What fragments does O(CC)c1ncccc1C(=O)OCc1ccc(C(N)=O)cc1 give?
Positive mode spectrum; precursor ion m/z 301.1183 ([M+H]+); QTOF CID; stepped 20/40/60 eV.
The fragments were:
77.039 8 C6H5+
79.054 6 C6H7+
89.039 4 C7H5+
106.065 100 C7H8N+
118.065 3 C8H8N+
122.024 4 C6H4NO2+
134.060 81 C8H8NO+
162.092 11
172.040 3
255.077 2 C14H11N2O3+
CCS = 171.8
